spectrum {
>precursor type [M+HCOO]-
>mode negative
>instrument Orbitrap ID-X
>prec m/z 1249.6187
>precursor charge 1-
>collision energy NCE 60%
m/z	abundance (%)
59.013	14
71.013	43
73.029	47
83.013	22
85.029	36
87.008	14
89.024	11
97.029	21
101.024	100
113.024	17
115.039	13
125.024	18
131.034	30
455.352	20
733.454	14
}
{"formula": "C59H96O25", "smiles": "CC1OC(OC2C(CO)OC(OCC3OC(OC(=O)C45CCC(C)(C)CC4C4=CCC6C7(C)CCC(OC8OCC(O)C(O)C8OC8OC(C)C(O)C(O)C8O)C(C)(C)C7CCC6(C)C4(C)CC5)C(O)C(O)C3O)C(O)C2O)C(O)C(O)C1O", "name": "Hederasaponin B", "reported_from": "Hedera helix, Eleutherococcus senticosus, among others"}
